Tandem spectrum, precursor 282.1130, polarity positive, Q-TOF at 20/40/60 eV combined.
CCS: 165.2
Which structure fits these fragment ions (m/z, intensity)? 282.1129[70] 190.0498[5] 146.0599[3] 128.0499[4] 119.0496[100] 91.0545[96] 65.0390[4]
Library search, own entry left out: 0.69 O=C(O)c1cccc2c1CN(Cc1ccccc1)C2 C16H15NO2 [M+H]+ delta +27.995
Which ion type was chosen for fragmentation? [M+H]+
Which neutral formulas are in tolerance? C17H15NO3 (+1.9 ppm), C12H16ClN5O (+4.9 ppm), C11H17F2NO5 (-6.2 ppm), C10H20FN3OS2 (+9.0 ppm); 27 CHNOPSFCl formulas within 10 ppm
So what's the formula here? C17H15NO3
Fragment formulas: 190.0498 C10H8NO3+, 146.0599 C9H8NO+, 128.0499 C9H6N+, 119.0496 C8H7O+, 91.0545 C7H7+
functional_groups: carboxylic acid; amide; benzene ring
What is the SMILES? c1c(C(=O)O)ccc2c1CCN2C(=O)c1ccccc1C
Can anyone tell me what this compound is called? 1-(2-methylbenzoyl)-2,3-dihydro-1H-indole-5-carboxylic acid
